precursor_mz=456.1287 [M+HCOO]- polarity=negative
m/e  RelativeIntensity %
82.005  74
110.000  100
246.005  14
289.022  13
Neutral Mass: 411.1318
Formula: C22H21NO7
Fragments: 110.000 C5H2O3-; 82.005 C4H2O2-
Smiles: COc1cc(NC(=O)c2cc(=O)c(OCc3ccccc3)co2)cc(OC)c1OC
Instrument: Orbitrap ID-X
Collision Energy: NCE 60
